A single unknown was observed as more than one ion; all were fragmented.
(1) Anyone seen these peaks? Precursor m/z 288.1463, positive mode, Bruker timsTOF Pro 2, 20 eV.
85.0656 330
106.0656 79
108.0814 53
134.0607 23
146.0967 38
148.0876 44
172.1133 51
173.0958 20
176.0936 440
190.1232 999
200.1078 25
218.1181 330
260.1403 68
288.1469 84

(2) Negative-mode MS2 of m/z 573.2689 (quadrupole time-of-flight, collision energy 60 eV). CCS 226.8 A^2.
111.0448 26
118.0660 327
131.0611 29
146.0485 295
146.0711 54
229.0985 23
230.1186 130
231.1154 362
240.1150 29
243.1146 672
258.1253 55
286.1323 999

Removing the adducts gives 287.1390 from 288.1463 as [M+H]+; 287.1381 from 573.2689 as [2M-H]-.
Q: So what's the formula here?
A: C14H17N5O2
Q: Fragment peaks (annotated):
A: from the [2M-H]- precursor, 286.1323 C14H16N5O2-; 118.0660 C8H8N-
Q: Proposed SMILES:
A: O=C(Nc1cccc(Cc2nn[nH]n2)c1)C1CCCCO1
